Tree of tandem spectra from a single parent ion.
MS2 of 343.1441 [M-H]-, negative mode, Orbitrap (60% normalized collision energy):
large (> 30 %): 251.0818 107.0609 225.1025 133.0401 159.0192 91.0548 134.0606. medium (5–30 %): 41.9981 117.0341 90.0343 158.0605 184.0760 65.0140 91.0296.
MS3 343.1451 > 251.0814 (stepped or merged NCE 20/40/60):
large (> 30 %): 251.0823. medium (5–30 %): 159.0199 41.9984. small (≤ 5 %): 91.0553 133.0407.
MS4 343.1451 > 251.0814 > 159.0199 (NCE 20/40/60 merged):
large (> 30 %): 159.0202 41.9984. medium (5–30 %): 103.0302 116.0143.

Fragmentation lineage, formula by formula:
C22H19N2O2- -(C7H8)-> C15H11N2O2- -(C7H8)-> C8H3N2O2-
FORMULA	C22H20N2O2
SMILES	Cc1ccc(NC(=O)c2cccc(NC(=O)Cc3ccccc3)c2)cc1
